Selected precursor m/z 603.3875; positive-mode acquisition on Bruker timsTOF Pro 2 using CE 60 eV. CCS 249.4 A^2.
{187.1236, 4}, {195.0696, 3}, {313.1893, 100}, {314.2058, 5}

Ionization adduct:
[2M+Na]+
What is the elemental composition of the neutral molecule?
C17H26N2O2
Candidate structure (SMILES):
Cc1cccnc1C(NC(=O)CCC1CCCO1)C(C)C
